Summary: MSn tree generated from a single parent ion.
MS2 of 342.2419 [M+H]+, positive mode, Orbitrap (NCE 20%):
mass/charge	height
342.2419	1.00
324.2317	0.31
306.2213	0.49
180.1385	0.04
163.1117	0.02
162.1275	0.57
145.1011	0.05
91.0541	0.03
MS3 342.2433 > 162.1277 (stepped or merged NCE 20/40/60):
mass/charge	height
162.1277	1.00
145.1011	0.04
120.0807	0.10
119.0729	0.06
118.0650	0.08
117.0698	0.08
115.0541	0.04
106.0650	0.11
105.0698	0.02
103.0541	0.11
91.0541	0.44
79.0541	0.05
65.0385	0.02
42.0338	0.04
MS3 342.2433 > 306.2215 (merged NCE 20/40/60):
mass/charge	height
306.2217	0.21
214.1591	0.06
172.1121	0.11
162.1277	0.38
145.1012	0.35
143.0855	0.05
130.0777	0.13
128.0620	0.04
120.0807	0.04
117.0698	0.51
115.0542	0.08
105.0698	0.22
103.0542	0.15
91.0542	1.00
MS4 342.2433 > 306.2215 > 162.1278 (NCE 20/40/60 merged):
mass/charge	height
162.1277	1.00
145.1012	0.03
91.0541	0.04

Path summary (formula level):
C22H32NO2+ -(C11H16O2)-> C11H16N+
C22H32NO2+ -(H4O2)-> C22H28N+ -(C11H12)-> C11H16N+
Q: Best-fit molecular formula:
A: C22H31NO2
Q: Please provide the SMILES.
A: C(O)(c1ccccc1)C(CCC)NC(CCC)C(O)c1ccccc1
